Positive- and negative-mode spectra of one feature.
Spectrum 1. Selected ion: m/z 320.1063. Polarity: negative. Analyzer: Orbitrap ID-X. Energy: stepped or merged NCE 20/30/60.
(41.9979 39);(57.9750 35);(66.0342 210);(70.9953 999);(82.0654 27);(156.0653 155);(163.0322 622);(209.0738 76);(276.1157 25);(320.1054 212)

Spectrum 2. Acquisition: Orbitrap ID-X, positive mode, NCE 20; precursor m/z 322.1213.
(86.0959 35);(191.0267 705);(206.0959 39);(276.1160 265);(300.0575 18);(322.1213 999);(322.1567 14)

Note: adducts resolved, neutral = 321.1136 from 320.1063 as [M-H]-; 321.1140 from 322.1213 as [M+H]+.
Question: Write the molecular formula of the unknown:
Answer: C15H19N3O3S
Question: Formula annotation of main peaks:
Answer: from the [M+H]+ precursor, 276.1160 C14H18N3OS+; 191.0267 C9H7N2OS+; 86.0959 C5H12N+
Question: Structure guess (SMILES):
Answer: Cc1nc(-n2cccc2)sc1C(=O)NC(CC(C)C)C(=O)O
Question: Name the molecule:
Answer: EiM08-09945
